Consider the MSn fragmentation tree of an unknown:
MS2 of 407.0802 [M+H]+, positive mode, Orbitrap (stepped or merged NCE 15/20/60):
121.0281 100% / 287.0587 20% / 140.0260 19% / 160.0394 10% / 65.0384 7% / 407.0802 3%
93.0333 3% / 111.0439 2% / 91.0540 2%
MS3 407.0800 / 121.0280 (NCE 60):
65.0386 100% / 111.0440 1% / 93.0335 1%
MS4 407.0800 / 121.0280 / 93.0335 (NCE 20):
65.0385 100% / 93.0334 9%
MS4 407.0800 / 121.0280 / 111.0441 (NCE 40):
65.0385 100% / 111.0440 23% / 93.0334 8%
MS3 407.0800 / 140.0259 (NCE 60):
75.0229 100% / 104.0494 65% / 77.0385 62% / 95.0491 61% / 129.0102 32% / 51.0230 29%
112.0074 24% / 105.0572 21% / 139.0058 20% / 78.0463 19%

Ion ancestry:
C22H16ClN2O4+, minus C15H11ClN2O2 gives C7H5O2+, minus CO gives C6H5O+
C22H16ClN2O4+, minus C15H9NO4 gives C7H7ClN+
Q: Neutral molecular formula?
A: C22H15ClN2O4
Q: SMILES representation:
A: O=C(Nc1ccc(Cl)cc1CN1C(=O)c2ccccc2C1=O)c1ccccc1O
Q: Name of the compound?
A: CPPHA
